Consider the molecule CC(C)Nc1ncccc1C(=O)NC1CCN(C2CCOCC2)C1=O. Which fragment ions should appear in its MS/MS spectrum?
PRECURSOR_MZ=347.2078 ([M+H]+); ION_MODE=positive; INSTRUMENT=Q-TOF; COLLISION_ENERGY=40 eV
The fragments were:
93.0457, 7 / 121.0407, 42 / 145.0767, 100 / 163.0873, 81 / 206.1298, 3
CCS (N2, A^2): 191.7
